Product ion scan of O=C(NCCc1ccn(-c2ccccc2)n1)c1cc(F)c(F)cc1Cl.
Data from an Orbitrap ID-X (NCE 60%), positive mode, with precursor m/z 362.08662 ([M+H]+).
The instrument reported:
dominant [30-100%]	171.09168 [C11H11N2+],174.97584 [C7H2ClF2O+]
intermediate [5-30%]	91.05411,95.04905,104.04936,118.06502,130.06506,144.08073
minor [0-5%]	68.04936,117.06976,143.07289,156.06808 [C10H8N2+]
